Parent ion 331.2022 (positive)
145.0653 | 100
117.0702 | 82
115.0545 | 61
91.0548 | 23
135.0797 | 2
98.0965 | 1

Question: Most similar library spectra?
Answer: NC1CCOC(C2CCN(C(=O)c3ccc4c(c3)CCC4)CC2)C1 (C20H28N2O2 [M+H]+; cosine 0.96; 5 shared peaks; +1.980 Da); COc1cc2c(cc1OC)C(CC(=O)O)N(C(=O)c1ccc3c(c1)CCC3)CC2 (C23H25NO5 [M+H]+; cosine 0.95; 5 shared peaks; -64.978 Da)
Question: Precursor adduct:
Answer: [M+H]+
Question: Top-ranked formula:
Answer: C19H26N2O3
Question: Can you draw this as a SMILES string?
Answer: CN(CC(=O)O)C1CCCN(C(=O)c2ccc3c(c2)CCC3)CC1
Question: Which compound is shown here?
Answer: 2-{[1-(2,3-dihydro-1H-indene-5-carbonyl)azepan-4-yl](methyl)amino}acetic acid
Question: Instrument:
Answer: Bruker timsTOF Pro 2
Question: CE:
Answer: 60 eV
Question: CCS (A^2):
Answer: 181.8
